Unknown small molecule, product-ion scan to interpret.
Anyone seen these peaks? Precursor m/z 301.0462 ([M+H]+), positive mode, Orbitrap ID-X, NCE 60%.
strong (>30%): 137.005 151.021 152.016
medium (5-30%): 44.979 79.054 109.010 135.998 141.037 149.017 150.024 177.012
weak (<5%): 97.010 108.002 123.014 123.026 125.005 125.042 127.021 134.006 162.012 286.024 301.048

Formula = C15H12N2OS2
Smiles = c1ccc(C(=O)Nc2ccc3scnc3c2)cc1SC
